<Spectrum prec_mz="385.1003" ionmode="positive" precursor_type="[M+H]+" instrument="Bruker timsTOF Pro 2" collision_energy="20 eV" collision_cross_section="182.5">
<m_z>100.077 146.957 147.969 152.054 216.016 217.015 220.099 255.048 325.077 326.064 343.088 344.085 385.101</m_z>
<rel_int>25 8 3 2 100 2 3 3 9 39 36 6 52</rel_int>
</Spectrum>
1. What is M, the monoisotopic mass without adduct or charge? 384.0926
2. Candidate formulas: C15H17F5N2O2S (-0.2 ppm), C15H20N4O4S2 (+1.1 ppm), C17H22Cl2N4S (-3.1 ppm), C24H17O3P (+3.9 ppm), C10H13ClF4N10 (-5.0 ppm); 178 CHNOPSFCl formulas within 10 ppm
3. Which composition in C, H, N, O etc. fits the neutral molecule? C15H20N4O4S2
4. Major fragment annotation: 343.088 C13H19N4O3S2+, 326.064 C13H16N3O3S2+, 216.016 C8H10NO2S2+
5. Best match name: N-(2-{5-[1-(thiophene-2-sulfonyl)pyrrolidin-2-yl]-1,2,4-oxadiazol-3-yl}propan-2-yl)acetamide
6. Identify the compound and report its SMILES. CC(=O)NC(C)(C)c1noc(C2CCCN2S(=O)(=O)c2cccs2)n1
